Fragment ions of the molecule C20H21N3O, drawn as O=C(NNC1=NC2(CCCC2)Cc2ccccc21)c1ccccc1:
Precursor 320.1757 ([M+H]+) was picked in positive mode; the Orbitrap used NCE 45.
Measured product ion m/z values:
m/z (Th) | INTENSITY | label
105.033 | 999 | C7H5O+
119.060 | 261 | C7H7N2+
137.071 | 147 | C7H9N2O+
165.070 | 177 | C13H9+
182.096 | 357 | C13H12N+
302.165 | 318 | C20H20N3+
303.149 | 149 | C20H19N2O+
320.176 | 184 | C20H22N3O+
